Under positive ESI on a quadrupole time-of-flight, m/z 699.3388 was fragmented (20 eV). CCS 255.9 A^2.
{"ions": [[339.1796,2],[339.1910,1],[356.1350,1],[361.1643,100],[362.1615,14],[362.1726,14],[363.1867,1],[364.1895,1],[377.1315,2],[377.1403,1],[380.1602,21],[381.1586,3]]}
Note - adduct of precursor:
[2M+Na]+
How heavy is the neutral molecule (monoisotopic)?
338.1743
Formula:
C19H22N4O2
Which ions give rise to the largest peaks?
361.1643 C19H22N4NaO2+
